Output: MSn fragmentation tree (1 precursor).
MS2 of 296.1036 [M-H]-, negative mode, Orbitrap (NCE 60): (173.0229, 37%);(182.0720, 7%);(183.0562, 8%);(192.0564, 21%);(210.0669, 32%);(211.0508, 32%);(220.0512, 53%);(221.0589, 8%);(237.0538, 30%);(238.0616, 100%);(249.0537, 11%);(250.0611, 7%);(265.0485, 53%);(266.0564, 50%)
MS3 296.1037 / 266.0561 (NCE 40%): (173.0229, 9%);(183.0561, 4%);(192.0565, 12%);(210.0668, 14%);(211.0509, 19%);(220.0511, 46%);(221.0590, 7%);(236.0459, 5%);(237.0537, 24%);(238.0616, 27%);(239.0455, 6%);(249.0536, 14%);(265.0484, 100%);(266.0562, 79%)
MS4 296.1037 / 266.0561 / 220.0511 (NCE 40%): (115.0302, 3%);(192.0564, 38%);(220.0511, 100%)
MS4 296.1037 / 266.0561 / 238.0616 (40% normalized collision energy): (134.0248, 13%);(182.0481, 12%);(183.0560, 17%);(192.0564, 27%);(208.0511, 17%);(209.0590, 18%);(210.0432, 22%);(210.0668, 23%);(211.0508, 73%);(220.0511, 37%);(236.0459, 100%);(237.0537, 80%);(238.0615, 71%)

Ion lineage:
C16H14N3O3-, minus C2H6 gives C14H8N3O3-, minus CH2O2 gives C13H6N3O-
C16H14N3O3-, minus C2H6 gives C14H8N3O3-, minus CO gives C13H8N3O2-
From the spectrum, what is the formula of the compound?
C16H15N3O3
State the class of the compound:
Benzodiazines
Any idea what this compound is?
JANEX-1
Candidate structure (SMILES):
COc1cc2ncnc(Nc3ccc(O)cc3)c2cc1OC
